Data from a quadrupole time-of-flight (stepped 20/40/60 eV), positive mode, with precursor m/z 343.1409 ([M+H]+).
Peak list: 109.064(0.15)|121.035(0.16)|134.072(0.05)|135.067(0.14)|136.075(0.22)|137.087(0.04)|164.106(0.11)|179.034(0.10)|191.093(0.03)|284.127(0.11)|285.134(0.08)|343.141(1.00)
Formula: C17H18N4O4. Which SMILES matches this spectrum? O=C(O)COc1ccc(C(=O)Nc2cncnc2N2CCCC2)cc1.
